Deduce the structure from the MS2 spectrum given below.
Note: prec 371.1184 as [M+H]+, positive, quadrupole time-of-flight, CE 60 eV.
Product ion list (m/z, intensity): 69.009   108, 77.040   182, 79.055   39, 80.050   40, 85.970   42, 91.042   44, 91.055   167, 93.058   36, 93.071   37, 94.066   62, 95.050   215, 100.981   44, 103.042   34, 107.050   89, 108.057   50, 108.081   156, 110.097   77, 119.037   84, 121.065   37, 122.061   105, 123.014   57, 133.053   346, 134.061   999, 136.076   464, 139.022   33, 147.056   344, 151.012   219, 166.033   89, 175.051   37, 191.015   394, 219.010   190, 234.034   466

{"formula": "C18H18N4O3S", "smiles": "COc1ccc(-c2nnc(NC(=O)N3CCCc4occc4C3)s2)cc1"}
